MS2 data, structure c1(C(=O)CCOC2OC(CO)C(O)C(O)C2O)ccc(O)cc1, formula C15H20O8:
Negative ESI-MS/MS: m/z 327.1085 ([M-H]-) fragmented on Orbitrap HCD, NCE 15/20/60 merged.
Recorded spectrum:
strong (>30%): 147.0447 59.0135
medium (5-30%): 327.1064 119.0346 101.0240 89.0240 71.0135
weak (<5%): 41.0029
